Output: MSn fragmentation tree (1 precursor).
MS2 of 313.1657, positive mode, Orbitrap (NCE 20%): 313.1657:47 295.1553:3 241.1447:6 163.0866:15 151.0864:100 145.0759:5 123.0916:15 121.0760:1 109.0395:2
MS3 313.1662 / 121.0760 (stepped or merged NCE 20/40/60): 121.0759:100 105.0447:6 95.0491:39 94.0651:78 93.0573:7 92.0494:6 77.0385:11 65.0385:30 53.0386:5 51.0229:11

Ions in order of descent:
C17H21N4O2+, minus C10H12N2O2 gives C7H9N2+
Question: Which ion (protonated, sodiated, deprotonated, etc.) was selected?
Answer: [M+H]+
Question: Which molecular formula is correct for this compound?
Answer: C17H20N4O2
Question: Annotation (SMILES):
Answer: CC(C)n1ccc(CC(=O)N2CCC(=O)Nc3ccccc32)n1
